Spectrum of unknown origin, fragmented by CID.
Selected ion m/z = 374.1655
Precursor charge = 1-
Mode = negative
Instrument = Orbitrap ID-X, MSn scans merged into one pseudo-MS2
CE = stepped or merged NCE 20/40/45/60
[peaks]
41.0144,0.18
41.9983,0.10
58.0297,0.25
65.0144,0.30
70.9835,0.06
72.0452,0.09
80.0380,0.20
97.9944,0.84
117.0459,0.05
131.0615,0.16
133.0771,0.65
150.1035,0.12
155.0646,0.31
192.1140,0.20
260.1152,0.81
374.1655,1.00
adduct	[M-H]-
formula	C18H25N5O2S
smiles	CC(=O)NCC1CCn2ncc(C(=O)Nc3ncc(C(C)(C)C)s3)c2C1
